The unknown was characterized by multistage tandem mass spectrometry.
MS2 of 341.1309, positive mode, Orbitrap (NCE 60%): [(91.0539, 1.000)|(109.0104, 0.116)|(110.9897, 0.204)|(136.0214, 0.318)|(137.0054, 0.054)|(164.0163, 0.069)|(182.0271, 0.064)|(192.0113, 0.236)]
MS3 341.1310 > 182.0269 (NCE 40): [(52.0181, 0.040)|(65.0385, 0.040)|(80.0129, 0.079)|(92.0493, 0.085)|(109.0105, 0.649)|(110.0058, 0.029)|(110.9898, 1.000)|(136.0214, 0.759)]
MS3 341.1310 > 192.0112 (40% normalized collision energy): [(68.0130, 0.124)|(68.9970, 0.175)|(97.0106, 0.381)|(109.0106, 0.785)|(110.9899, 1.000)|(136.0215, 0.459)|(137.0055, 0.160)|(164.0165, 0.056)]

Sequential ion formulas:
C19H21N2O2S+ -(C10H15N)-> C9H6NO2S+
PRECURSOR_TYPE: [M+H]+. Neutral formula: C19H20N2O2S. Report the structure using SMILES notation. C(=O)(Cc1cc(-c2cccs2)on1)NC(C)CCc1ccccc1.
